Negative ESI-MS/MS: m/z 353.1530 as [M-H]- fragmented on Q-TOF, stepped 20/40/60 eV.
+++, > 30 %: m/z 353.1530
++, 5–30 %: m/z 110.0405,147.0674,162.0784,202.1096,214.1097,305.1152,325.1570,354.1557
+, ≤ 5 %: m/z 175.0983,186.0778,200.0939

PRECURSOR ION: C18H18FN6O-
FRAGMENTS: 325.1570 C17H18FN6-; 305.1152 C16H13N6O-; 214.1097 C11H12N5-; 202.1096 C10H12N5-; 200.0939 C10H10N5-; 162.0784 C7H8N5-; 147.0674 C7H7N4-; 110.0405 C6H5FN-
NEUTRAL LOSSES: CO (carbon monoxide) to 325.1570
FORMULA: C18H19FN6O
SMILES: CCc1cc(NC2CCCN(c3ccccc3F)C2=O)n2ncnc2n1
NAME: 3-({5-ethyl-[1,2,4]triazolo[1,5-a]pyrimidin-7-yl}amino)-1-(2-fluorophenyl)piperidin-2-one
